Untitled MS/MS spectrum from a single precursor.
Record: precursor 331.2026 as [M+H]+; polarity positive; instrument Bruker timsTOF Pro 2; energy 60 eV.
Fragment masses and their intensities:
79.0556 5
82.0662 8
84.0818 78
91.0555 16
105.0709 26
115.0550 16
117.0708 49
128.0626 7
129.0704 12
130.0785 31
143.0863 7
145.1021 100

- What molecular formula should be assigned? C19H26N2O3
- Give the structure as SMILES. CC1(NCC(=O)O)CCN(C(=O)Cc2ccc3c(c2)CCCC3)C1
- Name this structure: 2-({3-methyl-1-[2-(5,6,7,8-tetrahydronaphthalen-2-yl)acetyl]pyrrolidin-3-yl}amino)acetic acid
